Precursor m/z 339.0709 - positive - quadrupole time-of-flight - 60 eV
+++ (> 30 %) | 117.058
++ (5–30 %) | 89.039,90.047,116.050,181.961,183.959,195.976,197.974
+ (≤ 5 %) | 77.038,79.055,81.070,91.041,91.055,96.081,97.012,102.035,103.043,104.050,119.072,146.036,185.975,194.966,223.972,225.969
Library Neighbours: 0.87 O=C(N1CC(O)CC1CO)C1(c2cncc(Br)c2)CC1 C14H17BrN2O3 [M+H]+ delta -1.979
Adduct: [M+H]+
Formula: C15H19BrN2O2
Precursor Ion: C15H20BrN2O2+
Fragments: 223.972 C9H7BrNO+; 195.976 C8H7BrN+; 181.961 C7H5BrN+; 117.058 C8H7N+; 116.050 C8H6N+
Smiles: CC(O)(CNC(=O)C1(c2cncc(Br)c2)CC1)C1CC1
